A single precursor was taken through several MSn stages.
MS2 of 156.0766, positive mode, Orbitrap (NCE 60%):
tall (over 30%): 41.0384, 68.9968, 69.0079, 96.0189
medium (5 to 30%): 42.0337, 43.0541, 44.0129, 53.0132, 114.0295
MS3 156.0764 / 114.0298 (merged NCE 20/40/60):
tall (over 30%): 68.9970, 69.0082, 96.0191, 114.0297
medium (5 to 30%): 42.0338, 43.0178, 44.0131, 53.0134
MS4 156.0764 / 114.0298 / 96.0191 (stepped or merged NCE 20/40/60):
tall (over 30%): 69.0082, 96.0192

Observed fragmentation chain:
C6H10N3O2+, minus C3H6 gives C3H4N3O2+, minus H2O gives C3H2N3O+
Adduct	[M+H]+
Formula	C6H9N3O2
Smiles	CC(C)n1cc(C(=O)O)nn1
